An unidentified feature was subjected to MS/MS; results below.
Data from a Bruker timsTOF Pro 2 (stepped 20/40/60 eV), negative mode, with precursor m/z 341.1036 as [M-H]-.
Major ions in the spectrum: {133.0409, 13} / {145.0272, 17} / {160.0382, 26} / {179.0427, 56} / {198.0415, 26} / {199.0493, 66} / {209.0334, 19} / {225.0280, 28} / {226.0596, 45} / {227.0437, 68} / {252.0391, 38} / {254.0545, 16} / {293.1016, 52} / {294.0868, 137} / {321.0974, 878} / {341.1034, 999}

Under [M-H]-, neutral M equals 341.1036 + 1.0073 = 342.1109 Da.
83 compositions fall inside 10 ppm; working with C15H14F4N4O (+1.5 ppm; RDBE 9).
Top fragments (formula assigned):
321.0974 C15H12F3N4O-, loss of hydrogen fluoride (FH)
294.0868 C14H11F3N3O-, loss of CH2FN
293.1016 C14H12F3N4-, loss of CHFO
252.0391 C11H5F3N3O-, loss of C4H8FN
226.0596 C10H7F3N3-, loss of C5H6FNO
Parts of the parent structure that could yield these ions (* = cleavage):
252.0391 *C(=O)Nc1cnn(-c2ccc(C(F)(F)F)cc2)c1
226.0596 *Nc1cnn(-c2ccc(C(F)(F)F)cc2)c1
The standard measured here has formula C15H14F4N4O and structure O=C(Nc1cnn(-c2ccc(C(F)(F)F)cc2)c1)C1CC(F)CN1.
